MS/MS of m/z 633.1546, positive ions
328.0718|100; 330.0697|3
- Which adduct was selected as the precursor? [2M+Na]+
- Mass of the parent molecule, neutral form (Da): 305.0819
- What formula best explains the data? C16H16ClNO3
- Instrument: Bruker timsTOF Pro 2
- Collision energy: stepped 20/40/60 eV
- Collision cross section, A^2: 228.5
